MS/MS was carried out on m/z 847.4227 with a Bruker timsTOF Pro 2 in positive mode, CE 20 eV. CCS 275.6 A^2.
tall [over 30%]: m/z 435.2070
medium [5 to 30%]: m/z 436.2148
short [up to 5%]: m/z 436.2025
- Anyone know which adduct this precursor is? [2M+Na]+
- Give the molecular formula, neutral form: C24H29FN2O3
